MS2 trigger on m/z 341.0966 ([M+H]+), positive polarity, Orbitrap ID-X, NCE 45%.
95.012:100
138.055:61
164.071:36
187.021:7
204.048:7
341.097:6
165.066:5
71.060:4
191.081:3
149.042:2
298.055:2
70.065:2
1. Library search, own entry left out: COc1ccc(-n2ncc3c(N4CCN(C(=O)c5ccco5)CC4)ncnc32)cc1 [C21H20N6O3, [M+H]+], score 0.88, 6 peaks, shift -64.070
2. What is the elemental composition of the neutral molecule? C18H16N2O3S
3. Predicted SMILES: c1ccoc1C(=O)N1CCN(c2csc3ccccc3c2=O)CC1
